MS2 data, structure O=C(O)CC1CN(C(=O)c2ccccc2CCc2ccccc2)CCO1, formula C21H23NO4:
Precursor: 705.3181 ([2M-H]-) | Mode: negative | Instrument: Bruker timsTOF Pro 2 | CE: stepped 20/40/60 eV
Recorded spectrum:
181.102 71
207.081 24
225.091 579
268.135 47
352.155 999
